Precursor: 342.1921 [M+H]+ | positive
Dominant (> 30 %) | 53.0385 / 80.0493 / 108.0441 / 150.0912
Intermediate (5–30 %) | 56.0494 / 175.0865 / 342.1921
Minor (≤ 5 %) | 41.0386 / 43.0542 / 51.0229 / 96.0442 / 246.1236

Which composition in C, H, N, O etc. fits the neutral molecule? C18H23N5O2
Q: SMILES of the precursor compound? CCCOc1ccc(CN2CCN(C(=O)c3cnccn3)CC2)cn1
Name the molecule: 2-{4-[(6-PROPOXYPYRIDIN-3-YL)METHYL]PIPERAZINE-1-CARBONYL}PYRAZINE
Which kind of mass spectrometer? Orbitrap ID-X, MSn scans merged into one pseudo-MS2
Which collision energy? merged NCE 15/20/30/40/60
